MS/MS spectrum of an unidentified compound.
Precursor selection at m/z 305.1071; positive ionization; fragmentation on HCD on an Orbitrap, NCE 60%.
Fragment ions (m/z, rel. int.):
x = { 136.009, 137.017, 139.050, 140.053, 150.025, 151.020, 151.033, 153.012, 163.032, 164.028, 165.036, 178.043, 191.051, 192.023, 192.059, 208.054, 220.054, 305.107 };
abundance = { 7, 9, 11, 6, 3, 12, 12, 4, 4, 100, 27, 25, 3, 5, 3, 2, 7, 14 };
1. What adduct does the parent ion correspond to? [M+H]+
2. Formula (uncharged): C14H16N4O2S
3. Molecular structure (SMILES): O=C(NC1CC1)C1CN(c2nc3cnccc3s2)CCO1
